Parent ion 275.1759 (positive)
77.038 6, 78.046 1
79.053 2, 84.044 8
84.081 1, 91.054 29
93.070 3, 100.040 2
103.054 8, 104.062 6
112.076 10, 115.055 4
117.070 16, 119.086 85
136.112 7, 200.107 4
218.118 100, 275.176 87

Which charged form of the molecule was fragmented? [M+H]+. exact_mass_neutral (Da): 274.1681. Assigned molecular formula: C16H22N2O2. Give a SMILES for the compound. CCN1CC(C(=O)NCCc2cccc(C)c2)CC1=O. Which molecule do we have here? 1-ethyl-N-[2-(3-methylphenyl)ethyl]-5-oxopyrrolidine-3-carboxamide. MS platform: Bruker timsTOF Pro 2. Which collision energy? stepped 20/40/60 eV. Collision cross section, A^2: 159.9.
